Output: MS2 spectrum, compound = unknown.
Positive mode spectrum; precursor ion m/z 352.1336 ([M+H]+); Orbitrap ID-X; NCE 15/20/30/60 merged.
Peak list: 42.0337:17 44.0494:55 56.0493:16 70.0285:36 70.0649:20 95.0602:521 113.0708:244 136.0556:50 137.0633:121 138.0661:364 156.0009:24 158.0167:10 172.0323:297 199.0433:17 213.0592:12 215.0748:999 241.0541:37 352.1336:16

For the [M+H]+ case the neutral comes to 352.1336 - 1.0073 = 351.1263 Da.
39 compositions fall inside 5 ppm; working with C16H19ClFN5O (+0.3 ppm; RDBE 9).
Which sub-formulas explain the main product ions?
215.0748 C10H13ClFN2+, loss of C6H7N3O
172.0323 C8H8ClFN+, loss of C8H12N4O
138.0661 C6H8N3O+, loss of C10H12ClFN2
113.0708 C5H9N2O+, loss of C11H11ClFN3
95.0602 C5H7N2+, loss of C11H13ClFN3O
Portions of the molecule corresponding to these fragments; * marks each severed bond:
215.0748 *N1CCN(c2ccc(F)cc2Cl)CC1
138.0661 *C(=O)NCc1cc(C)[nH]n1
113.0708 *C(=O)N1CCN(*)CC1
95.0602 *Cc1cc(C)[nH]n1
Candidate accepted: Cc1cc(CNC(=O)N2CCN(c3ccc(F)cc3Cl)CC2)n[nH]1, C16H19ClFN5O.
